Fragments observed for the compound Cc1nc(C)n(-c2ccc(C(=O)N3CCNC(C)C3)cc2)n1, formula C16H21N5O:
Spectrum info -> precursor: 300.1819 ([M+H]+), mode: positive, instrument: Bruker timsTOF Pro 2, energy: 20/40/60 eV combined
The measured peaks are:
STRONG, >30%: 118.0293 [C7H4NO+] 159.0560 [C9H7N2O+] 200.0830 [C11H10N3O+] 300.1830 [C16H22N5O+] | MEDIUM, 5-30%: 90.0344 [C6H4N+] 173.0954 [C12H13O+] 229.1095 [C12H13N4O+] | WEAK, <5%: 131.0609 [C8H7N2+] 172.0875 [C10H10N3+] 202.0980 [C11H12N3O+] 243.1253 [C13H15N4O+]
Collision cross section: 180.4
